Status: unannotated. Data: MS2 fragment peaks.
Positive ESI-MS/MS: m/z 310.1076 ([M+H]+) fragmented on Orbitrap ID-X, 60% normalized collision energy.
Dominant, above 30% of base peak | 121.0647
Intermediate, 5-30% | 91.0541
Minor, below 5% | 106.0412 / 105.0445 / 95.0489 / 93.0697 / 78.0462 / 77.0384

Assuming [M+H]+, what neutral mass results? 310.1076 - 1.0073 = 309.1003 Da.
22 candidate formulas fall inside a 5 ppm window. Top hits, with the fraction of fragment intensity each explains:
C18H15NO4 +0.7 ppm, 99%
C11H15N7O2S -1.5 ppm, 100%
C8H13F2N7O4 +2.0 ppm, 100%
C13H16ClN5O2 +3.5 ppm, 100%
C12H16N5O3P +4.0 ppm, 100%
Tie-break: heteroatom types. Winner C18H15NO4 (+0.7 ppm, RDBE 12); runner-up C11H15N7O2S needs more element kinds.
Fragment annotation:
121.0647 C8H9O+, loss of C10H7NO3; methoxybenzyl
95.0489 C6H7O+, loss of C12H9NO3
91.0541 C7H7+, loss of C11H9NO4; benzyl/tropylium
Observed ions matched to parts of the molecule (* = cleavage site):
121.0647 *Cc1ccc(OC)cc1
95.0489 *Oc1ccc(*)cc1
91.0541 *Cc1ccc(*)cc1
The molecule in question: BQCA (C18H15NO4), SMILES COc1ccc(Cn2cc(C(=O)O)c(=O)c3ccccc32)cc1.
Compound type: Organoheterocyclic compounds > Quinolines and derivatives > 1-benzylquinolines
